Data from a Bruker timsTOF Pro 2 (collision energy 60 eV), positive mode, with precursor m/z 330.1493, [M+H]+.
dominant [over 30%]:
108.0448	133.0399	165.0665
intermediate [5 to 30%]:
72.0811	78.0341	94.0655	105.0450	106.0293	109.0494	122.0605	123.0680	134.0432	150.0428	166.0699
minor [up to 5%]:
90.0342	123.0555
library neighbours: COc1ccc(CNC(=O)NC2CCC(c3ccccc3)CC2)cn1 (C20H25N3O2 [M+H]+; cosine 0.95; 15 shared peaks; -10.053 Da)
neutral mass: 329.1409
formula: C14H23N3O4S
fragments: 165.0665 C8H9N2O2+; 150.0428 C7H6N2O2+; 133.0399 C7H5N2O+; 123.0680 C7H9NO+; 122.0605 C7H8NO+; 108.0448 C6H6NO+; 105.0450 C6H5N2+; 94.0655 C6H8N+
smiles: CCN(C(=O)NCc1ccc(OC)nc1)C(C)CS(C)(=O)=O
